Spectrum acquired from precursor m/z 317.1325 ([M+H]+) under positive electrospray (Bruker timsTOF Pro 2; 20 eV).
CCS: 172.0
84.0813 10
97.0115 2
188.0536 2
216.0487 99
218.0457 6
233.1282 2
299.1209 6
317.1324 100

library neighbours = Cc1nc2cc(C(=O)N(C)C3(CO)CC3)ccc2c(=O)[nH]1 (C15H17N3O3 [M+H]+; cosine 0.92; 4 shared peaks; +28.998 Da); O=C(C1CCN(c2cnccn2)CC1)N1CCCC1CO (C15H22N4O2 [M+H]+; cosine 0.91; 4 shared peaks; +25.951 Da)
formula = C17H20N2O2S
fragments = 299.1209 C17H19N2OS+; 216.0487 C12H10NOS+; 84.0813 C5H10N+
groups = amide; alcohol; aniline nitrogen; benzene ring; piperidine; thiophene
smiles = O=C(c1cccc(NCc2ccsc2)c1)N1CCCC(O)C1
